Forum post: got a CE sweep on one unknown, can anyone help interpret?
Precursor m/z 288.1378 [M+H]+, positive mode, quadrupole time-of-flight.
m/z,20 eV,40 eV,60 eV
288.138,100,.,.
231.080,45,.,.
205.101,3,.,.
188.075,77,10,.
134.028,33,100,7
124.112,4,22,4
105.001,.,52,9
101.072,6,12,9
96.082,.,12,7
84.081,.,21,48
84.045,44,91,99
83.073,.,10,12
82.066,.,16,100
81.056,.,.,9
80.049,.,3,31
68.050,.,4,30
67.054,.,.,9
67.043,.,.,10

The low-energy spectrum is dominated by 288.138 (C12H22N3O3S+), the high-energy spectrum by 82.066 (C5H8N+).
FRAGMENTS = 231.080 C9H15N2O3S+, 188.075 C8H14NO2S+, 134.028 C4H8NO2S+, 105.001 C3H5O2S+, 101.072 C4H9N2O+, 96.082 C6H10N+, 84.081 C5H10N+, 84.045 C4H6NO+
FORMULA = C12H21N3O3S
SMILES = O=C(NC1CCN(S(=O)(=O)C2CC2)CC1)N1CCC1
NAME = N-[1-(cyclopropanesulfonyl)piperidin-4-yl]azetidine-1-carboxamide
